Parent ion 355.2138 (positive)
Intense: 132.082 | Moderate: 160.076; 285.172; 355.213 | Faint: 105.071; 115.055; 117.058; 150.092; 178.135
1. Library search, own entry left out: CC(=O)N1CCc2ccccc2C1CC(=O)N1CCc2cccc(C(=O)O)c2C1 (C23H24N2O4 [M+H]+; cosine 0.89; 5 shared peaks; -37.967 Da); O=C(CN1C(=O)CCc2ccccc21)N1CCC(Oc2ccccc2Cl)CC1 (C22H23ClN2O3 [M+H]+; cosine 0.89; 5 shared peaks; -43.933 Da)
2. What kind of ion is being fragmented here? [M+H]+
3. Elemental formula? C20H26N4O2
4. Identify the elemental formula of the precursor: C20H27N4O2+
5. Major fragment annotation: 285.172 C16H21N4O+; 160.076 C10H10NO+; 132.082 C9H10N+
6. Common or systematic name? 2-{3-[5-(propan-2-yl)-1,2,4-oxadiazol-3-yl]piperidine-1-carbonyl}-5,6,7,8-tetrahydroquinoline
7. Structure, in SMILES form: CC(C)c1nc(C2CCCN(C(=O)c3ccc4c(n3)CCCC4)C2)no1
8. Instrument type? Bruker timsTOF Pro 2
9. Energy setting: 40 eV
10. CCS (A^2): 187.6
